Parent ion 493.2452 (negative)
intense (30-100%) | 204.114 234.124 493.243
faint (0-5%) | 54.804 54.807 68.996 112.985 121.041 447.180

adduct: [M-H]-
candidate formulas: C27H34N4O5 (-0.9 ppm), C18H36F2N10S2 (-1.8 ppm), C20H39F5N4S2 (-2.3 ppm); 104 CHNOPSFCl formulas within 5 ppm
formula: C27H34N4O5
fragments: 234.124 C12H16N3O2-; 204.114 C11H14N3O-
name: NVP-TNKS656
smiles: COc1ccc(C(=O)C2CCN(CC(=O)N(Cc3nc4c(c(=O)[nH]3)COCC4)CC3CC3)CC2)cc1
instrument: Orbitrap ID-X
collision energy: merged NCE 20/45/60
